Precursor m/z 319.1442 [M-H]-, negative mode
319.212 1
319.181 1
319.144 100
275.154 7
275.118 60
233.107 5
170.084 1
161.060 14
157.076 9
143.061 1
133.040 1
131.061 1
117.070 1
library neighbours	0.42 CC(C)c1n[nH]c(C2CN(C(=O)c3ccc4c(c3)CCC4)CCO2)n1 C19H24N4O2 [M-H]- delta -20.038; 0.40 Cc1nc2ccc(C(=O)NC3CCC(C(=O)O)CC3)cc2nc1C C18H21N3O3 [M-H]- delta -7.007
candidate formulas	C13H17FN8O (+1.7 ppm), C20H20N2O2 (-3.1 ppm), C13H25FN4S2 (+3.2 ppm), C18H19F3N2 (+4.5 ppm); 17 CHNOPSFCl formulas within 5 ppm
formula	C20H20N2O2
fragments	275.154 C19H19N2-; 275.118 C18H15N2O-; 233.107 C16H13N2-; 157.076 C10H9N2-
groups	lactone; aniline nitrogen; benzene ring
smiles	Cc1ccc(C2Nc3ccccc3NC3=C2C(=O)OC(C)C3)cc1
instrument	Orbitrap ID-X
collision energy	NCE 20%
